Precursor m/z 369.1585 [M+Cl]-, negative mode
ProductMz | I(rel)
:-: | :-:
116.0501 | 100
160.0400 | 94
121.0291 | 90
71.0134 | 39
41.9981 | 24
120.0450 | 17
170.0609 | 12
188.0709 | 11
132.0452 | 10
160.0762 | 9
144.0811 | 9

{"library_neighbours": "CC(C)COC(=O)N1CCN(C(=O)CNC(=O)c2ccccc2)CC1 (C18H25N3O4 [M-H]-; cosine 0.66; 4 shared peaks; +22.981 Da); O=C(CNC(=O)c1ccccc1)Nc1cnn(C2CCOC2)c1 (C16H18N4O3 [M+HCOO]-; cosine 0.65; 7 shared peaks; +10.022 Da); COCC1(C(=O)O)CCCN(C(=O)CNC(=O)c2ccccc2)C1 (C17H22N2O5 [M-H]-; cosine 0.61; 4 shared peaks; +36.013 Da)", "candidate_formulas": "C18H26N2O4 (-0.5 ppm), C19H27FN2S (+3.6 ppm), C11H23FN8O3 (+4.1 ppm), C18H29ClF2O (+4.8 ppm); 14 CHNOPSFCl formulas within 5 ppm", "formula": "C18H26N2O4", "fragments": "160.0400 C9H6NO2-, 120.0450 C7H6NO-, 116.0501 C8H6N-, 71.0134 C3H3O2-, 41.9981 CNO-", "smiles": "CCCN(CCC)C(=O)C(CCC(=O)O)NC(=O)c1ccccc1", "name": "proglumide", "instrument": "Orbitrap ID-X", "collision_energy": "60% (normalized)"}
